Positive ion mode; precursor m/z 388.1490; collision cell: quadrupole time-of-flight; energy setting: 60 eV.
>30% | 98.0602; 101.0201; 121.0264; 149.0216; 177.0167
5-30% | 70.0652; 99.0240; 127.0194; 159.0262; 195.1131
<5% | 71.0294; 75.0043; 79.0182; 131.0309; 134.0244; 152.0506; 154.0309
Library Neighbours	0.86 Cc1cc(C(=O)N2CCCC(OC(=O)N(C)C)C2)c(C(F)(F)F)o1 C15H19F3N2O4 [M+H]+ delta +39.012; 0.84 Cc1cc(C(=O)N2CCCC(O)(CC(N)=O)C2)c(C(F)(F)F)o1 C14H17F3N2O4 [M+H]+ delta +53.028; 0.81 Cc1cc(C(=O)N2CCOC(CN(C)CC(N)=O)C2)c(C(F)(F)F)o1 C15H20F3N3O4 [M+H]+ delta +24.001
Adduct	[M+H]+
Formula	C17H20F3N3O4
Groups	amide; piperazine; pyrrolidine; furan; trifluoromethyl
Smiles	N1(C(=O)c2cc(C)oc2C(F)(F)F)CCN(C(=O)C(=O)N2CCCC2)CC1
